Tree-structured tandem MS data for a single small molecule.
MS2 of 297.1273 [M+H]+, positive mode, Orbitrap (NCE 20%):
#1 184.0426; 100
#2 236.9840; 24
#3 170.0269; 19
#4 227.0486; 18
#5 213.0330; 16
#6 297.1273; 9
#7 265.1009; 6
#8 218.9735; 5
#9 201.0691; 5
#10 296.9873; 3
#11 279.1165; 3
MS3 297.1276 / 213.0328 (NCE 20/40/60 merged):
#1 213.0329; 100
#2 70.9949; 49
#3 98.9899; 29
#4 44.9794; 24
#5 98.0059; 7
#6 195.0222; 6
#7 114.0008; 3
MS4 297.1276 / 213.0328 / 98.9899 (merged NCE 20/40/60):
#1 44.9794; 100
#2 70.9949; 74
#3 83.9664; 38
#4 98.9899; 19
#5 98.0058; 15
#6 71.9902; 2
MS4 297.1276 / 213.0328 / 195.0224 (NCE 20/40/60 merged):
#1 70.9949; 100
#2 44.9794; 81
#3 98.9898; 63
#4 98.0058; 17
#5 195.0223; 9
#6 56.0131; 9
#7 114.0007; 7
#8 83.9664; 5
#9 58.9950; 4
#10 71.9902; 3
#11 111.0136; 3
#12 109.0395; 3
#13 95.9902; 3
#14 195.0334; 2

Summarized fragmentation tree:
C14H21N2O3S+, minus C6H12 gives C8H9N2O3S+, minus H2O gives C8H7N2O2S+
Determine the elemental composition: C14H20N2O3S
Can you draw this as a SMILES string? COC(=O)c1nc(CCNC(=O)C(C)C2CC2)sc1C
